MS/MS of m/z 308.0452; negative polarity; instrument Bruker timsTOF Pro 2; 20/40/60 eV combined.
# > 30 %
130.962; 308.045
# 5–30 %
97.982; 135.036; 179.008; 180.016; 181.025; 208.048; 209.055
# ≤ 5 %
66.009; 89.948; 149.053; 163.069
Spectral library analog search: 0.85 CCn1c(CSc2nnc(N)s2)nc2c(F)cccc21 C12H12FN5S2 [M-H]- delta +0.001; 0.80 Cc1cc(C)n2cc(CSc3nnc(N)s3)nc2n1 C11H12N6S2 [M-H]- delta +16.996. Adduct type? [M-H]-. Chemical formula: C12H12FN5S2. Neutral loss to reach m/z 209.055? C2HN3S. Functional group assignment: thioether; benzene ring; imidazole; aryl fluoride. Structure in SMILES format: CCn1c(CSc2nnc(N)s2)nc2cc(F)ccc21. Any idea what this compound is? 5-{[(1-ethyl-5-fluoro-1H-1,3-benzodiazol-2-yl)methyl]sulfanyl}-1,3,4-thiadiazol-2-amine.
